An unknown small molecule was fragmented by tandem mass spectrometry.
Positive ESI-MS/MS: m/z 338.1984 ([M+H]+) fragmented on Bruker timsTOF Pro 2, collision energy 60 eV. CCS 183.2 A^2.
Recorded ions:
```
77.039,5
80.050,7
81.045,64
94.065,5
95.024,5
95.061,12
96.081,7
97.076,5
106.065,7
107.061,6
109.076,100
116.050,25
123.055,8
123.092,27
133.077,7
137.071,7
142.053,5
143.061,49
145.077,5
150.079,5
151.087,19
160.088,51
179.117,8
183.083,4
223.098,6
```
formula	C19H23N5O
rdbe	11
smiles	CCn1cc(C2OCCCC2Nc2ncnc3c(C)cccc23)cn1
